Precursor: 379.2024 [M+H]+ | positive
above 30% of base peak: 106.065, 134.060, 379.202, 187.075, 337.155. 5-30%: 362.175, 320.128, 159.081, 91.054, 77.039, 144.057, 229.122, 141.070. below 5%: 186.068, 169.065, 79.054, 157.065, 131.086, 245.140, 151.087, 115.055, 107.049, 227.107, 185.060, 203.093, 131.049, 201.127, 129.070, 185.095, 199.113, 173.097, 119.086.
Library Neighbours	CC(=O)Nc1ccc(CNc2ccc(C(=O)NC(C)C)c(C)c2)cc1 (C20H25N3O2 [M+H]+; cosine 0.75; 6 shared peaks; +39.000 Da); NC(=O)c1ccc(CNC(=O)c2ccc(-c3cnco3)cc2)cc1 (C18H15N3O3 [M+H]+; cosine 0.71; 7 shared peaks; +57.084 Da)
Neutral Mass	378.1943
Formula	C23H26N2O3
Fragments	362.175 C23H24NO3+, 337.155 C20H21N2O3+, 320.128 C20H18NO3+, 187.075 C12H11O2+, 159.081 C11H11O+, 134.060 C8H8NO+, 106.065 C7H8N+, 91.054 C7H7+
Diagnostic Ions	91.054 = benzyl/tropylium, 77.039 = phenyl
Smiles	CC(C)c1ccc2c(c1)C1(CCO2)CC1C(=O)NCc1ccc(C(N)=O)cc1
Instrument	Bruker timsTOF Pro 2
Collision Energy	stepped 20/40/60 eV
Ccs	194.3
